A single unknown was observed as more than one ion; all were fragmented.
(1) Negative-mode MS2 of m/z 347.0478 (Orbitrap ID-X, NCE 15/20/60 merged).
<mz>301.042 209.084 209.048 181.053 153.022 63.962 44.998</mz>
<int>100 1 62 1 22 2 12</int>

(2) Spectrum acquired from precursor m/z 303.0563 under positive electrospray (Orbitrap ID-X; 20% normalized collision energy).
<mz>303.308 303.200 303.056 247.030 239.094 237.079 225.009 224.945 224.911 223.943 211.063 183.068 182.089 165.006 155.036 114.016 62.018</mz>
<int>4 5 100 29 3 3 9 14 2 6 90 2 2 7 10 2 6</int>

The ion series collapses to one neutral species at 302.0496 from 347.0478 as [M+HCOO]-, 302.0490 from 303.0563 as [M+H]+.
FORMULA	C12H15ClN2O3S
FRAGMENTS	from the [M+H]+ precursor, 247.030 C9H12ClN2O2S+; 237.079 C12H14ClN2O+; 211.063 C10H12ClN2O+; 155.036 C7H8ClN2+; 62.018 C2H6S+
SMILES	CCC(=O)Nc1ccc(Cl)c(N2CCCS2(=O)=O)c1
